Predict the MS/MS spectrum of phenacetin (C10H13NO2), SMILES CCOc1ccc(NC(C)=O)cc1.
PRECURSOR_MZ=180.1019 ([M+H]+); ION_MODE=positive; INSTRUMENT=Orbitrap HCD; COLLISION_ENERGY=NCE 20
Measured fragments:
strong (>30%): 138.0913 [C8H12NO+] 180.1022 [C10H14NO2+]
medium (5-30%): 110.0600 [C6H8NO+]
weak (<5%): 152.0707 [C8H10NO2+]
